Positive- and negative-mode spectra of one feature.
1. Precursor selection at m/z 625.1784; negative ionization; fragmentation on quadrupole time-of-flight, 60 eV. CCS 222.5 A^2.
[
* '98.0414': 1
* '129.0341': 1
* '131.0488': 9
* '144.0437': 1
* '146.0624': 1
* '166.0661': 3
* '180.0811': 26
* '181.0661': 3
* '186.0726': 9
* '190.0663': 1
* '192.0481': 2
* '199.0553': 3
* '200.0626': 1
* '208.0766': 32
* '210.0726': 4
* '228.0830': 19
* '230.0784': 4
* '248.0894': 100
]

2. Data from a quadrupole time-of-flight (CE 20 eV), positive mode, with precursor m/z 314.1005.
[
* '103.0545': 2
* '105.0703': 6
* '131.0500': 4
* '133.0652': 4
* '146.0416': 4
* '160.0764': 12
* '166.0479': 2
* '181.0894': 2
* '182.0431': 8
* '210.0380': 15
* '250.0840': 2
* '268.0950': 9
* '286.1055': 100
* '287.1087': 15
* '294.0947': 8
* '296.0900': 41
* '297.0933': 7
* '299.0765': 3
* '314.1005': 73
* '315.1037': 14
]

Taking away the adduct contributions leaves 313.0928 from 625.1784 as [2M-H]-, 313.0932 from 314.1005 as [M+H]+.
Neutral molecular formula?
C15H14F3NO3
Label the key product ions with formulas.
from the [2M-H]- precursor, 248.0894 C14H12F2NO-, 230.0784 C14H10F2N-, 228.0830 C14H11FNO-, 180.0811 C13H10N-, 166.0661 C12H8N-
Library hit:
1-{bicyclo[4.2.0]octa-1,3,5-triene-7-carbonyl}-3-(trifluoromethyl)pyrrolidine-3-carboxylic acid
Output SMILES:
c1cccc2c1C(C(=O)N1CCC(C(=O)O)(C(F)(F)F)C1)C2
